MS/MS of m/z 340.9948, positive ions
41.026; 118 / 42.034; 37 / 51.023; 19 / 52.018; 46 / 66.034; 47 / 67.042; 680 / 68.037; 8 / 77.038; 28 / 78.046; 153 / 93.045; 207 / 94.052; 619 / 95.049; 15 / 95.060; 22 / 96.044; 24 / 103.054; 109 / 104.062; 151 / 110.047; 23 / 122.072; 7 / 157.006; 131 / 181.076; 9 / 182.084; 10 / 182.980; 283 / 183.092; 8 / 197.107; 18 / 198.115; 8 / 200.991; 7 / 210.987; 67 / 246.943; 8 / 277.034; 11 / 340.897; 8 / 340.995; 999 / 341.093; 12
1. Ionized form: [M+H]+
2. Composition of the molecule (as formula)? C13H13BrN2O2S
3. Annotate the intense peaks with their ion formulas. 182.980 C8H8Br+, 94.052 C5H6N2+, 93.045 C5H5N2+
4. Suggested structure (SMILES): Cc1cc(Br)c(S(=O)(=O)Nc2ccncc2)cc1C
5. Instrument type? Orbitrap ID-X, MSn scans merged into one pseudo-MS2
6. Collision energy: merged NCE 20/40/45/60
